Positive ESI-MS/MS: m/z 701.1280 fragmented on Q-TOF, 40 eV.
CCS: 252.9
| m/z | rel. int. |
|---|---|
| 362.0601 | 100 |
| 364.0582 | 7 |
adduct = [2M+Na]+
formula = C14H12ClF2N5O
rdbe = 10
